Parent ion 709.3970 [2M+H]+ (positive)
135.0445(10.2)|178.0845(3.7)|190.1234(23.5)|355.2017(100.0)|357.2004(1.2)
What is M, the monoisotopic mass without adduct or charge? 354.1943
Give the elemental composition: C21H26N2O3
What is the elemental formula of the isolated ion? C42H53N4O6+
List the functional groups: amide, alcohol, tertiary amine, benzene ring, morpholine
Putative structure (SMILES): CN(CC1OCCN(C)C1c1ccccc1)C(=O)c1cccc(CO)c1
Instrument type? Bruker timsTOF Pro 2
CE: 40 eV
Collision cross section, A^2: 263.1
